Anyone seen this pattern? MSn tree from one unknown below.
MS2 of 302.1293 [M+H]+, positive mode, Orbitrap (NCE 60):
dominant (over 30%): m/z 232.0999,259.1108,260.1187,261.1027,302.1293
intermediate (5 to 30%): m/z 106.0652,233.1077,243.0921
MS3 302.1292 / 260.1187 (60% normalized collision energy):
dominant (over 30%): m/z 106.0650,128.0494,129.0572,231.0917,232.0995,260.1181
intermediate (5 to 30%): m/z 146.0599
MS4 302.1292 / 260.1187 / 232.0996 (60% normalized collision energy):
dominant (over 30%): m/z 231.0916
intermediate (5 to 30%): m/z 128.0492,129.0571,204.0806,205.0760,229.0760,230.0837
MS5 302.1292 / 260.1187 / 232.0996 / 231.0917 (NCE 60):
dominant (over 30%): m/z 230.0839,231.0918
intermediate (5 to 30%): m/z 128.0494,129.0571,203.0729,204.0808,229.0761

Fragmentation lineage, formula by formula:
C19H16N3O+, minus C2H2O gives C17H14N3+, minus CH2N gives C16H12N2+, minus H gives C16H11N2+
What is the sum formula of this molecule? C19H15N3O. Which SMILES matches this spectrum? CC(=O)Nc1ccc(-c2cn3ccc4ccccc4c3n2)cc1. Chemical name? N-(4-imidazo[2,1-a]isoquinolin-2-ylphenyl)acetamide.
